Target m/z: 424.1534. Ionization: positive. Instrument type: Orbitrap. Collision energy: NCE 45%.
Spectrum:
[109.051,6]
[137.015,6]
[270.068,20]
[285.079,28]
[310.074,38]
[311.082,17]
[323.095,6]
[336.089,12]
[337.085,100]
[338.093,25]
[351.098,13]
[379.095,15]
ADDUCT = [M+H]+
FORMULA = C22H22ClN5O2
PRECURSOR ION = C22H23ClN5O2+
FRAGMENTS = 379.095 C20H16ClN4O2+, 337.085 C18H14ClN4O+, 310.074 C17H13ClN3O+, 285.079 C16H14ClN2O+, 270.068 C16H13ClNO+
GROUPS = amide; methoxy; benzene ring; aryl chloride
SMILES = CCNC(=O)CC1N=C(c2ccc(Cl)cc2)c2cc(OC)ccc2-n2c(C)nnc21
